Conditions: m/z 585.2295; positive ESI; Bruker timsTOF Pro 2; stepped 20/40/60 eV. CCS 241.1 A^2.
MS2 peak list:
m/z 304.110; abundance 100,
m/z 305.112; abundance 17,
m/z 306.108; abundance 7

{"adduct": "[2M+Na]+", "formula": "C13H19N3O2S"}
